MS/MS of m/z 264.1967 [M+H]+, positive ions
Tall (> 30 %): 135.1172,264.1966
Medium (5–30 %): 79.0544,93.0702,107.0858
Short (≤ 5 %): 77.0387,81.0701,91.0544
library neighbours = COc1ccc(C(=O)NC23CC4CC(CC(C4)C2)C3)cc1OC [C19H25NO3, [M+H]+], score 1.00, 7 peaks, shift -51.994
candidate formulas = C9H25N7S (+0.8 ppm), C16H25NO2 (+3.4 ppm), C11H26ClN5 (+6.6 ppm), C9H22FN7O (+9.3 ppm), C13H29NO2S (-9.4 ppm); 6 CHNOPSFCl formulas within 10 ppm
formula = C16H25NO2
fragments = 135.1172 C10H15+; 107.0858 C8H11+; 93.0702 C7H9+; 79.0544 C6H7+
rdbe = 5
smiles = O=C(NCC1CCCO1)C12CC3CC(CC(C3)C1)C2
instrument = Bruker timsTOF Pro 2
collision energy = 20/40/60 eV combined
ccs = 164.7
